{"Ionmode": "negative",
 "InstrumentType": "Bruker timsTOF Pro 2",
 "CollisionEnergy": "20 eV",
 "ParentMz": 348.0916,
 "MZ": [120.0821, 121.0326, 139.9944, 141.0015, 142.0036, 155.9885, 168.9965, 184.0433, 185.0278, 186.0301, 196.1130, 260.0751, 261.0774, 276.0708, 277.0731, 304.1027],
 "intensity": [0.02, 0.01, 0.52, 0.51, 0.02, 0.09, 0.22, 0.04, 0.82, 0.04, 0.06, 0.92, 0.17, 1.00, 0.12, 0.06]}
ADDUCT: [M-H]-
NEUTRAL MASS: 349.0984
FORMULA: C17H19NO5S
PRECURSOR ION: C17H18NO5S-
SMILES: CCOc1ccc(S(=O)(=O)N(C)c2ccc(C)cc2)cc1C(=O)O
